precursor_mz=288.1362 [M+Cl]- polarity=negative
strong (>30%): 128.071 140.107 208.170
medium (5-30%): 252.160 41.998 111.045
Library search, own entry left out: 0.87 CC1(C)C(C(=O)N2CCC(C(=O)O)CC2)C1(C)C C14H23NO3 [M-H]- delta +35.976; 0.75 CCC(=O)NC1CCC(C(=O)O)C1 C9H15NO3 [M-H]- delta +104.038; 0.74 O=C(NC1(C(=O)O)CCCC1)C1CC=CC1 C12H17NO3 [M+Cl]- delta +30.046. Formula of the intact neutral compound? C14H23NO3. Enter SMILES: O=C(O)C1CCC(NC(=O)C2CCCCCC2)C1. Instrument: Orbitrap ID-X. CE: NCE 60%.
